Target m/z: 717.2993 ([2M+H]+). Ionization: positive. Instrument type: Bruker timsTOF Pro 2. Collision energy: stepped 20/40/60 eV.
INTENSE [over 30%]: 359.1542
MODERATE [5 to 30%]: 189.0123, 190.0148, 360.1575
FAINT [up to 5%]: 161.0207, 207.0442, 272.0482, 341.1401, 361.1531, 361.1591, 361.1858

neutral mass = 358.1463
fragments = 189.0123 C9H5N2OS+
formula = C18H22N4O2S
rdbe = 10
smiles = CC(C)(C)C1NC(=O)CCC1NC(=O)c1cnc(-c2ccccn2)s1
name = N-[(2S,3R)-2-tert-butyl-6-oxopiperidin-3-yl]-2-(pyridin-2-yl)-1,3-thiazole-5-carboxamide
